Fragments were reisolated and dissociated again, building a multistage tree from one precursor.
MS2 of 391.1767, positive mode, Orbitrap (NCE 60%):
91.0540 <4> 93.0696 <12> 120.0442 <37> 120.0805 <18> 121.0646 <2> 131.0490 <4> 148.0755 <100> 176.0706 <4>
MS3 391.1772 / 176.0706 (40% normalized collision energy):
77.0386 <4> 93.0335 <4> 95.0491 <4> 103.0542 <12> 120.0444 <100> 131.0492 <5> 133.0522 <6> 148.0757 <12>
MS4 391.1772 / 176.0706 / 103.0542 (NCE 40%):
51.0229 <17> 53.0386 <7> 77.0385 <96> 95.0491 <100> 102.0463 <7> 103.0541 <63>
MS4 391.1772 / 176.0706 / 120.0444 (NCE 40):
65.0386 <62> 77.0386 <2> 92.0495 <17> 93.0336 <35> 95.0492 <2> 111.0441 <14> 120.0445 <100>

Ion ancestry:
C22H23N4O3+, minus C12H13N3O gives C10H10NO2+, minus C2H3NO2 gives C8H7+
C22H23N4O3+, minus C12H13N3O gives C10H10NO2+, minus C3H4O gives C7H6NO+
1. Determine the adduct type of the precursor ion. [M+H]+
2. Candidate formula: C22H22N4O3
3. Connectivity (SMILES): CC1Oc2ccccc2N(CC(=O)NCc2ccccc2Cn2ccnc2)C1=O
